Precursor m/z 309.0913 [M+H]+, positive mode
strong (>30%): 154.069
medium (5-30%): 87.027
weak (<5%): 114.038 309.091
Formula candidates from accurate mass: C13H14FN4O2P (+0.6 ppm), C16H18Cl2N2 (-2.2 ppm), C11H14F6O3 (-2.2 ppm), C14H16N2O4S (+3.1 ppm), C11H12N6O5 (-9.4 ppm); 65 CHNOPSFCl formulas within 10 ppm
MolecularFormula: C14H16N2O4S
Which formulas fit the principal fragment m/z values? 154.069 C8H12NS+
SMILES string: Cc1nc(C(C)(C)NC(=O)c2cc(C(=O)O)co2)sc1C
Instrument: Bruker timsTOF Pro 2
Collision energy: stepped 20/40/60 eV
Collision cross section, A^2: 173.9
